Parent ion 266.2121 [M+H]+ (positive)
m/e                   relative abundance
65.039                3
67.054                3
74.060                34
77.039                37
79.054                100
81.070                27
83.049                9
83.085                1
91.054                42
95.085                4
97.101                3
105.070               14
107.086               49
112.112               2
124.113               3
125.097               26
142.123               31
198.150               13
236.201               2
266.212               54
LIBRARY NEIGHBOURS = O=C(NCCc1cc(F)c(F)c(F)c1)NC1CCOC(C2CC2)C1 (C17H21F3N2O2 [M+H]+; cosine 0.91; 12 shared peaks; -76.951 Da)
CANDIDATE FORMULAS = C9H27N7S (-0.2 ppm), C13H28FNO3 (-1.9 ppm), C16H27NO2 (+2.4 ppm), C11H28ClN5 (+5.7 ppm), C9H24FN7O (+8.2 ppm)
FORMULA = C16H27NO2
PRECURSOR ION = C16H28NO2+
FRAGMENTS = 142.123 C8H16NO+, 125.097 C8H13O+, 107.086 C8H11+, 91.054 C7H7+, 81.070 C6H9+, 79.054 C6H7+, 77.039 C6H5+, 74.060 C3H8NO+
RDBE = 4
SMILES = O=C(CCC1CCCC1)NC1CCOC(C2CC2)C1
INSTRUMENT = Bruker timsTOF Pro 2
COLLISION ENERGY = 20/40/60 eV combined
CCS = 168.2
